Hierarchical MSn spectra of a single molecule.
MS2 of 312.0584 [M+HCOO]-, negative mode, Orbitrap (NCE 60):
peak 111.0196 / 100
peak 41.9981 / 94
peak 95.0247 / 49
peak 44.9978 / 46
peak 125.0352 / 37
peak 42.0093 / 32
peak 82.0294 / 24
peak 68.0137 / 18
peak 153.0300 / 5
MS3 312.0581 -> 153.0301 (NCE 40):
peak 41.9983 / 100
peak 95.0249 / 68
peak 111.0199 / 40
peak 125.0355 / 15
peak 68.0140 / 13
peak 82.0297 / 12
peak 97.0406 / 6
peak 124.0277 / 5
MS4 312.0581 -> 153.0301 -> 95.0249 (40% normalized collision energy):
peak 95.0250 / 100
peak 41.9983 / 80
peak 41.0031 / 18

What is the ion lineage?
C10H10N5O7- -(C4H5N3O4)-> C6H5N2O3- -(C2H2O2)-> C4H3N2O-
Anyone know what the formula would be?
C9H9N5O5
Structure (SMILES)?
[N-]=[N+]=NC1(CO)OC2C(Oc3nc(=O)ccn32)C1O
